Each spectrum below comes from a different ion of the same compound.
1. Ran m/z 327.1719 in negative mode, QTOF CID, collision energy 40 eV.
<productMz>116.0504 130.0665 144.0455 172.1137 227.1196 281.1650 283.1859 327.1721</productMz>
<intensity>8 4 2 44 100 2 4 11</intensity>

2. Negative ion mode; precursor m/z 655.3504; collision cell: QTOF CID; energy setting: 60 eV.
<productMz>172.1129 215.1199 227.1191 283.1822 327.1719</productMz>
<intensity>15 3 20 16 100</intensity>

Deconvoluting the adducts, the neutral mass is 328.1792 from 327.1719 as [M-H]-, 328.1788 from 655.3504 as [2M-H]-.
- Molecular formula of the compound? C19H24N2O3
- Assign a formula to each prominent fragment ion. from the [M-H]- precursor, 227.1196 C14H15N2O-; 172.1137 C12H14N-; 130.0665 C9H8N-; 116.0504 C8H6N-
- Assigned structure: C1(C(=O)O)CCN(C(=O)c2cn(CC(C)C)c3ccccc23)CC1
